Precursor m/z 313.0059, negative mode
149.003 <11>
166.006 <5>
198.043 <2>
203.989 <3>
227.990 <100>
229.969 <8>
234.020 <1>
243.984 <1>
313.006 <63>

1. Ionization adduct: [M-H]-
2. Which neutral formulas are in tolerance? C12H11ClN2O4S (+1.2 ppm), C7H14ClF3N2O2S2 (-1.8 ppm), C8HF3N8O3 (+2.6 ppm), C12H11ClF4OS (-7.5 ppm), C7H13F3O6S2 (+8.3 ppm); 92 CHNOPSFCl formulas within 10 ppm
3. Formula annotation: C12H11ClN2O4S
4. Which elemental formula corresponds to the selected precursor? C12H10ClN2O4S-
5. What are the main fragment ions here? 229.969 C8H5ClNO3S-
6. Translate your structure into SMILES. Cc1cc(C(=O)Nc2ccc(Cl)c(S(C)(=O)=O)c2)on1
7. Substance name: N-(4-chloro-3-methanesulfonylphenyl)-3-methyl-1,2-oxazole-5-carboxamide
8. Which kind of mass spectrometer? Bruker timsTOF Pro 2
9. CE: stepped 20/40/60 eV
10. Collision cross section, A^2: 169.7
